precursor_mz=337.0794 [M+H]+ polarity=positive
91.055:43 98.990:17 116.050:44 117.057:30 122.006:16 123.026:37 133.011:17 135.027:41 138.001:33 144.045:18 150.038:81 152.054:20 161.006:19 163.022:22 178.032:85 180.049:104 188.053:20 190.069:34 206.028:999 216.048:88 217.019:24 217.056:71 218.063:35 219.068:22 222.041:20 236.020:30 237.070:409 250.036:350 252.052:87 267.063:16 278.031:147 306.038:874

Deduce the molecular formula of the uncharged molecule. C14H16N4O2S2. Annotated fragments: 306.038 C13H12N3O2S2+; 237.070 C11H13N2O2S+; 206.028 C10H8NO2S+; 180.049 C9H10NOS+; 178.032 C9H8NOS+; 150.038 C8H8NS+; 138.001 C6H4NOS+; 135.027 C8H7S+. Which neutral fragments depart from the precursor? CH5N (methylamine) to 306.038. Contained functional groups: amide, thiophene. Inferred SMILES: CNC(=O)c1c(NC(=O)c2snnc2C)sc2c1CCCC2. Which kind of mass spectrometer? Bruker timsTOF Pro 2. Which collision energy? stepped 20/40/60 eV. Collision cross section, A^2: 180.1.
